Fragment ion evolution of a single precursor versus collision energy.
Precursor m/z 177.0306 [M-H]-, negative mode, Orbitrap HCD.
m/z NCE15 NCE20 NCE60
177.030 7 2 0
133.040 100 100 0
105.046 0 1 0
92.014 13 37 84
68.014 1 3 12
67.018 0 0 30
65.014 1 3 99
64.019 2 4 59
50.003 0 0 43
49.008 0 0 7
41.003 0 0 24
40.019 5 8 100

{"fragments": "133.040 C7H5N2O-; 67.018 C4H3O-; 65.014 C3HN2-; 50.003 C3N-", "formula": "C8H6N2O3", "smiles": "O=C(O)c1cc(-c2ccco2)[nH]n1"}
